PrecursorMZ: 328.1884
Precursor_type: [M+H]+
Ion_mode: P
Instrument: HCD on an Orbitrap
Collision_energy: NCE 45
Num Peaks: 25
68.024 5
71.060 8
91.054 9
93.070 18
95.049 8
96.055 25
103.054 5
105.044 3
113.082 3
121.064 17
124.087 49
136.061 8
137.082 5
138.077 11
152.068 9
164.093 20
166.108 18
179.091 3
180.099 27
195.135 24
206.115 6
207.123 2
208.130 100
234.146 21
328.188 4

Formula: C16H21N7O
Smiles: CCNc1nc(NCC)nc(N(C#N)CCOc2ccccc2)n1
